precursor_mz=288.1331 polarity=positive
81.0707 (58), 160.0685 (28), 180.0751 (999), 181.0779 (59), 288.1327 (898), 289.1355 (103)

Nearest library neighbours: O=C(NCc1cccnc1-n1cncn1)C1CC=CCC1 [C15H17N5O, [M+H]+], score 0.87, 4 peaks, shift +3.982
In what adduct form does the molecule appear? [M+H]+
Which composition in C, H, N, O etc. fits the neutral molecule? C13H16F3N3O
Neutral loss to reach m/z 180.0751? C7H8O
What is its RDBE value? 6
Identify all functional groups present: amide; pyrazole; trifluoromethyl
Suggested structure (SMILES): Cc1c(C(F)(F)F)nn(C)c1NC(=O)C1CC=CCC1
Instrument: Bruker timsTOF Pro 2
CE: 20 eV
